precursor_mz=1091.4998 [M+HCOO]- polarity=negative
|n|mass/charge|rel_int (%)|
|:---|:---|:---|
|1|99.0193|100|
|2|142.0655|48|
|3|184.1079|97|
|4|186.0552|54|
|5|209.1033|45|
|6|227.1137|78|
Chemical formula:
C58H66N10O9
Which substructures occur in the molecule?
lactam, primary amine, carbamate, benzene ring, indole, pyrrolidine
Record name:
Pasireotide
Write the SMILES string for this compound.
c1ccccc1CC1NC(=O)C(Cc2ccc(OCc3ccccc3)cc2)NC(=O)C(CCCCN)NC(=O)C(Cc2c[nH]c3ccccc23)NC(=O)C(c2ccccc2)NC(=O)C2CC(OC(=O)NCCN)CN2C1=O
MS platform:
Orbitrap ID-X
Which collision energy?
60% (normalized)
